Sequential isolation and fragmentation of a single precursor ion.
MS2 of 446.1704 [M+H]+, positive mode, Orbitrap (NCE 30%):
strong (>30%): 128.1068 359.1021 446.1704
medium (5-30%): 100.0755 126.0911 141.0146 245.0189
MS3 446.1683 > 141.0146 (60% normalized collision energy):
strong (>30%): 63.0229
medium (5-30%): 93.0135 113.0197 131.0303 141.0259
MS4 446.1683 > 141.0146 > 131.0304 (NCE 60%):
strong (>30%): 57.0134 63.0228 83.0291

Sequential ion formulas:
C23H26F2N3O2S+ -(C16H23N3OS)-> C7H3F2O+
Formula	C23H25F2N3O2S
Smiles	Cc1ccc(C)c2sc(N(CCCN3CCOCC3)C(=O)c3ccc(F)cc3F)nc12
